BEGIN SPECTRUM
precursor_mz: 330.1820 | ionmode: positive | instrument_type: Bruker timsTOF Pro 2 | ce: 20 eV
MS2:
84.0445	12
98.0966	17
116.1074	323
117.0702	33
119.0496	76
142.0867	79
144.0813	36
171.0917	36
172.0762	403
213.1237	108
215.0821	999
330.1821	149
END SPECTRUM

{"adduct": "[M+H]+", "formula": "C18H23N3O3", "smiles": "Cc1ccc(-c2nc(CNC(=O)N3CC(C)OC(C)C3)co2)cc1", "name": "2,6-dimethyl-N-{[2-(4-methylphenyl)-1,3-oxazol-4-yl]methyl}morpholine-4-carboxamide"}
